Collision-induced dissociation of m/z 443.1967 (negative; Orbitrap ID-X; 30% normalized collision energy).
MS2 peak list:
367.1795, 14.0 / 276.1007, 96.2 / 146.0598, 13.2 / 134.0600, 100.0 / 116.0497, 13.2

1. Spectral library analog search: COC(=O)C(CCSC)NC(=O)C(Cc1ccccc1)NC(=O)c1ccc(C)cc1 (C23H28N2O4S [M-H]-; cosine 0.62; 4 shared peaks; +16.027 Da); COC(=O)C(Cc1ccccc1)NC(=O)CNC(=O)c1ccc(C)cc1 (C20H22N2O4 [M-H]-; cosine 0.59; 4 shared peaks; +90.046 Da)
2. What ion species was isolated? [M-H]-
3. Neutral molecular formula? C27H28N2O4
4. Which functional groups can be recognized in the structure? ester; amide; methoxy; benzene ring
5. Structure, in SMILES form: O(C)C(=O)C(Cc1ccccc1)NC(=O)C(Cc1ccccc1)NC(=O)c1ccc(C)cc1
